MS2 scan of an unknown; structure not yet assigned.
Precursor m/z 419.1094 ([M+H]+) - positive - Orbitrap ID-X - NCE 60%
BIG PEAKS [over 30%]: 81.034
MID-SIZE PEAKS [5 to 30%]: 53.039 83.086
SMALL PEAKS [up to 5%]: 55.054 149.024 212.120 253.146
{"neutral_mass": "418.1021", "precursor_ion": "C20H23N2O4S2+", "fragments": "83.086 C6H11+; 81.034 C5H5O+; 55.054 C4H7+; 53.039 C4H5+", "formula": "C20H22N2O4S2", "rdbe": "11", "groups": "amide; sulfone; benzene ring; furan; thiazole", "smiles": "CS(=O)(=O)c1ccc2nc(N(Cc3ccco3)C(=O)C3CCCCC3)sc2c1"}
